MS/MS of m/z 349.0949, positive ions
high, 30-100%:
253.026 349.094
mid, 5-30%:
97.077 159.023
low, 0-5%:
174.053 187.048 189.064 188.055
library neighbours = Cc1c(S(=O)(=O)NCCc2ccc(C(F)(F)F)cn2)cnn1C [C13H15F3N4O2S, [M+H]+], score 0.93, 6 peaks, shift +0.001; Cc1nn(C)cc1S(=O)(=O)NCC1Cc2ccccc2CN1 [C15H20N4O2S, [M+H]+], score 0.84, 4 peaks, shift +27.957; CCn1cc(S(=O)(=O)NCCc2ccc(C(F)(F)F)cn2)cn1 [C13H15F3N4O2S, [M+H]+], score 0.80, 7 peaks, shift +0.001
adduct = [M+H]+
neutral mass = 348.0868
candidate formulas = C13H21ClF3O3P (+2.1 ppm), C13H15F3N4O2S (+2.4 ppm), C18H12F4N2O (-2.7 ppm), C8H16ClF3N8S (+4.9 ppm), C15H18F2O5S (+9.5 ppm); 110 CHNOPSFCl formulas within 10 ppm
formula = C13H15F3N4O2S
smiles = CCn1cc(S(=O)(=O)NCCc2cc(C(F)(F)F)ccn2)cn1
instrument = Bruker timsTOF Pro 2
collision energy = 20 eV
ccs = 176.1
